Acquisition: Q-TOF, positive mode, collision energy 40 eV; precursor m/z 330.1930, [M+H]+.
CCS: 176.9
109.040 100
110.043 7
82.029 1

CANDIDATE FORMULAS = C9H25ClFN9O (+0.8 ppm), C17H23N5O2 (+1.7 ppm), C9H28ClN9S (-6.0 ppm), C10H28FN7S2 (+7.8 ppm), C15H22F3N5 (+9.1 ppm); 26 CHNOPSFCl formulas within 10 ppm
FORMULA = C17H23N5O2
SMILES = CC(C)c1noc(C23CCCC2CN(C(=O)c2cnn(C)c2)C3)n1
